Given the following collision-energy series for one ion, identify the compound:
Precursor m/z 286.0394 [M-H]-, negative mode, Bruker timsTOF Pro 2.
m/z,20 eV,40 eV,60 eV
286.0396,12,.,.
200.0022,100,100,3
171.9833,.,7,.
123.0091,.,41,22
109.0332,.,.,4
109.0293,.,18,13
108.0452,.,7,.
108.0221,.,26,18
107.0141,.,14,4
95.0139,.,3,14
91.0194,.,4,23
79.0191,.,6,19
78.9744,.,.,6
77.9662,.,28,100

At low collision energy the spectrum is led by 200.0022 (C7H6NO4S-); at high energy, 77.9662 (NO2S-) takes over.
Question: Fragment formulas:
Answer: 200.0022 C7H6NO4S-; 109.0293 C6H5O2-; 108.0221 C6H4O2-; 107.0141 C6H3O2-; 91.0194 C6H3O-; 79.0191 C5H3O-; 77.9662 NO2S-
Question: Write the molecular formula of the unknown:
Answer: C11H13NO6S
Question: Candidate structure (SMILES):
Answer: CC(CC(=O)O)NS(=O)(=O)c1cccc2c1OCO2
Question: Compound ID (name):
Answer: 3-(1,3-dioxaindane-4-sulfonamido)butanoic acid
